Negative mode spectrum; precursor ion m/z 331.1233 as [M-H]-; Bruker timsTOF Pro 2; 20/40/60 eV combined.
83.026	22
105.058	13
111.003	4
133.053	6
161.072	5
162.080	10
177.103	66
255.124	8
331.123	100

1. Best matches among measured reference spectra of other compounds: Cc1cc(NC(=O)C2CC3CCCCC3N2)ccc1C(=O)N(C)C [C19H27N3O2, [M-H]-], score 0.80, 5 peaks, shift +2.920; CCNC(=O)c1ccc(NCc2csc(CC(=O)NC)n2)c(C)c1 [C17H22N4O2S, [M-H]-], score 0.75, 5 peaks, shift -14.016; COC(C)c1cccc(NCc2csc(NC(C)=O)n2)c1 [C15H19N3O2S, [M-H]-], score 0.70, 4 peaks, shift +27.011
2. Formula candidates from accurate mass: C16H20N4O2S (-0.4 ppm), C14H14F2N8 (-1.1 ppm), C13H21FN4O3S (-3.8 ppm), C18H18F2N2O2 (-9.2 ppm); 62 CHNOPSFCl formulas within 10 ppm
3. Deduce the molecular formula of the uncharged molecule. C16H20N4O2S
4. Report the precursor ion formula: C16H19N4O2S-
5. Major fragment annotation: 177.103 C10H13N2O-; 162.080 C9H10N2O-; 161.072 C9H9N2O-; 111.003 C4H3N2S-; 105.058 C7H7N-
6. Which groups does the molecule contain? amide, aniline nitrogen, benzene ring, thiazole
7. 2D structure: CC(=O)Nc1nc(CNc2ccc(C(=O)N(C)C)c(C)c2)cs1
